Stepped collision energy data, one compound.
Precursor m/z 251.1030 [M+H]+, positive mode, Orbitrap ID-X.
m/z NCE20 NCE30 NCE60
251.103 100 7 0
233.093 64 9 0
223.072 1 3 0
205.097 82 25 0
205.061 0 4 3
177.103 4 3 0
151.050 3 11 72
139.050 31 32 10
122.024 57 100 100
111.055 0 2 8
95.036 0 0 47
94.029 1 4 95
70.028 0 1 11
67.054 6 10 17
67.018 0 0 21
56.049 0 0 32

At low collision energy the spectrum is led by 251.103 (C12H15N2O4+); at high energy, 122.024 (C6H4NO2+) takes over.
Fragments	233.093 C12H13N2O3+; 205.097 C11H13N2O2+; 151.050 C7H7N2O2+; 139.050 C6H7N2O2+; 122.024 C6H4NO2+; 95.036 C5H5NO+; 94.029 C5H4NO+; 70.028 C3H4NO+
Formula	C12H14N2O4
Smiles	c1(C(=O)NCC2(C(=O)O)CCC2)cc[nH]c(=O)c1
